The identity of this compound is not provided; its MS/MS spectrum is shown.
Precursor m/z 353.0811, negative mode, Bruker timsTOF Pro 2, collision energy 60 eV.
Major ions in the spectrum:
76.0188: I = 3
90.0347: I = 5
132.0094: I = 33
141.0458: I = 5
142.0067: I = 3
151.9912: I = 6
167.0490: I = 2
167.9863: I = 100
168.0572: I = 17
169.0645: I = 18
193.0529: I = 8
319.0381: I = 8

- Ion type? [M-H]-
- State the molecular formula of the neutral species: C18H15ClN4O2
- Enter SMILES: n1ccncc1Nc1cccc(C(=O)Nc2ccc(Cl)cc2OC)c1
